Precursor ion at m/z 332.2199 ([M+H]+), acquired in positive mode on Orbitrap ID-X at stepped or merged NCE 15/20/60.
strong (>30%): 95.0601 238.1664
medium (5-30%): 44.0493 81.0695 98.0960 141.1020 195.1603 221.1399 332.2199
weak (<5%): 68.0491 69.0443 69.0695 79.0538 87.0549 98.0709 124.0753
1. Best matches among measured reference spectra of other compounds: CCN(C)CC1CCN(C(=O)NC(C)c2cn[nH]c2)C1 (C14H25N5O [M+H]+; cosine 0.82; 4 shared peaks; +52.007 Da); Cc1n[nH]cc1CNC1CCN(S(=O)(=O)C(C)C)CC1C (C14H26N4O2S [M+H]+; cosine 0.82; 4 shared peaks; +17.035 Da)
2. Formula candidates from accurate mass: C16H25N7O (+1.7 ppm), C15H29F4NO2 (-2.5 ppm), C16H33N3S2 (+3.1 ppm); 8 CHNOPSFCl formulas within 5 ppm
3. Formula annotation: C16H25N7O
4. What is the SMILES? Cc1nc(C)n(CC2CCCN(C(=O)NC(C)c3cn[nH]c3)C2)n1
